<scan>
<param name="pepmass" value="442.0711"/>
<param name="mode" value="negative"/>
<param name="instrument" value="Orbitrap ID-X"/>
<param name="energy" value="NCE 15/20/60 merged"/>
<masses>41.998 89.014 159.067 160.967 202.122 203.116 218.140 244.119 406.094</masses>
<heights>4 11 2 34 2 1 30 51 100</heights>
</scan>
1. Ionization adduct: [M+Cl]-
2. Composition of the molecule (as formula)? C17H19Cl2N7O
3. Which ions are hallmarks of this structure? 41.998 = cyanate
4. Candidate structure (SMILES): Cc1nn(C)c2nc(NNC(=O)Nc3cc(Cl)nc(Cl)c3)cc(C(C)C)c12
